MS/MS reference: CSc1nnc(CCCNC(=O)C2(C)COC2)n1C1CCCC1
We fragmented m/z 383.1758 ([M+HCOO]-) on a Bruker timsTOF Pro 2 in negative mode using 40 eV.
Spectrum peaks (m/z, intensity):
113.004 4
194.076 11 C9H12N3S-
239.094 26
240.090 2
254.083 7
269.107 100 C11H17N4O2S-
337.165 3
337.168 6 C16H25N4O2S-
338.167 2
CCS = 191.8
